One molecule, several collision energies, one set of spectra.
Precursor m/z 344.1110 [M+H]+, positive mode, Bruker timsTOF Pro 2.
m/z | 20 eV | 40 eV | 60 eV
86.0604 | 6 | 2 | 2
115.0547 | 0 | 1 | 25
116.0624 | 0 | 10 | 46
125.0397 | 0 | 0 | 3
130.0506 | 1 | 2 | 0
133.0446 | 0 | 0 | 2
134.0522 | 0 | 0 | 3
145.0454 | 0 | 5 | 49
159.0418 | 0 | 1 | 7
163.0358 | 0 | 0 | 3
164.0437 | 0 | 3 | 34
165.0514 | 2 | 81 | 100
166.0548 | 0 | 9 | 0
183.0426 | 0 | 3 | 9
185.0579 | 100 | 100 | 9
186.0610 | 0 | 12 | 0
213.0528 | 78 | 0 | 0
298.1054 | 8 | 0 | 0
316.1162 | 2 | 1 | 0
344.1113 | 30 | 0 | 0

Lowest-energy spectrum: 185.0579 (C10H8F3+) on top. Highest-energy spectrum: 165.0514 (C10H7F2+) on top.
Fragments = 213.0528 C11H8F3O+; 185.0579 C10H8F3+; 165.0514 C10H7F2+; 164.0437 C10H6F2+; 145.0454 C10H6F+; 116.0624 C9H8+; 115.0547 C9H7+
Formula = C16H16F3NO4
Smiles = O=C(O)C1CN(C(=O)C2(c3cccc(C(F)(F)F)c3)CC2)CCO1
